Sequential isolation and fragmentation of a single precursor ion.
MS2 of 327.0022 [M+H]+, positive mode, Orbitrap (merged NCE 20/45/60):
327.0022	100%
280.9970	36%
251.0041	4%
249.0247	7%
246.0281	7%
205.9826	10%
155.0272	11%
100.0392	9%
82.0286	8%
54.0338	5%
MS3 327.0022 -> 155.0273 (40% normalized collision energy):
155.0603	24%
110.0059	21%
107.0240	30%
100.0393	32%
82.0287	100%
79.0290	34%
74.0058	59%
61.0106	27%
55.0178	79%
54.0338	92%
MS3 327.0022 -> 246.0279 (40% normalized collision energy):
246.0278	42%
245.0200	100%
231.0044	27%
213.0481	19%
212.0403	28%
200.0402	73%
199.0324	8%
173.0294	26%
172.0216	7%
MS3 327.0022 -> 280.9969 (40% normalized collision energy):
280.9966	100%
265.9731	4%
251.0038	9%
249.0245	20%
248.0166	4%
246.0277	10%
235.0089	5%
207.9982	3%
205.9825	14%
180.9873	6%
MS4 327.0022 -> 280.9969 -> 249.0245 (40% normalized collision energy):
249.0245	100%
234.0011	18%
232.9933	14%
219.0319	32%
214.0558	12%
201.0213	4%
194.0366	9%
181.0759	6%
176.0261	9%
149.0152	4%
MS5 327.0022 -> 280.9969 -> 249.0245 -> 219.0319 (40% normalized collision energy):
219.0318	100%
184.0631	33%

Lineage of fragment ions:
C13H12ClN2O2S2+ -(C7H5ClOS)-> C6H7N2OS+
C13H12ClN2O2S2+ -(CH2ClO2)-> C12H10N2S2+
C13H12ClN2O2S2+ -(CH2O2)-> C12H10ClN2S2+ -(S)-> C12H10ClN2S+
{"formula": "C13H11ClN2O2S2", "smiles": "CSc1ncc(CC(=O)O)c(Sc2ccc(Cl)cc2)n1", "name": "[4-[(4-chlorophenyl)sulfanyl]-2-(methylsulfanyl)-5-pyrimidinyl]acetic acid"}
